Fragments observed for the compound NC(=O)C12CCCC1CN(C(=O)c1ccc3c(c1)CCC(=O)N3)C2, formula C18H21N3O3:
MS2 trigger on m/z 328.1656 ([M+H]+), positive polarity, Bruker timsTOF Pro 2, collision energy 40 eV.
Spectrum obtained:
118.0658 5 C8H8N+
146.0605 8 C9H8NO+
174.0555 100 C10H8NO2+
Ion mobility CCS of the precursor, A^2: 180.5
